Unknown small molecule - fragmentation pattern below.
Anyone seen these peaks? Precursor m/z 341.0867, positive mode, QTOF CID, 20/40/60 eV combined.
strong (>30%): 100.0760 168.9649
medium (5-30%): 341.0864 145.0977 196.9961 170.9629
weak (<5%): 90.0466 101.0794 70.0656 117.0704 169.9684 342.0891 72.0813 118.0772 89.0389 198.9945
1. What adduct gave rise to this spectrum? [M+H]+
2. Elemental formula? C15H21BrN2O2
3. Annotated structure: CN1CCOCC1C(=O)NC(C)(C)c1ccccc1Br
